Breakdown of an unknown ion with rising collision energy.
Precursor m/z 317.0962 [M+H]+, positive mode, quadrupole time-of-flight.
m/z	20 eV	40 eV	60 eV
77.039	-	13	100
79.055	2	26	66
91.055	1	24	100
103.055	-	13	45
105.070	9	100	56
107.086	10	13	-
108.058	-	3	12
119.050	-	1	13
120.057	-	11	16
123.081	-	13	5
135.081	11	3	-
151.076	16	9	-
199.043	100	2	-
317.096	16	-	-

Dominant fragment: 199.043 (C9H11O3S+) at low energy, 91.055 (C7H7+) at high energy.
Question: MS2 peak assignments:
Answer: 199.043 C9H11O3S+; 135.081 C9H11O+; 123.081 C8H11O+; 120.057 C8H8O+; 119.050 C8H7O+; 107.086 C8H11+; 105.070 C8H9+; 103.055 C8H7+
Question: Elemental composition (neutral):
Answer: C16H16N2O3S
Question: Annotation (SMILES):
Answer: c1c(C)c(C)cc(S(=O)(=O)n2cnc3ccccc32)c1OC
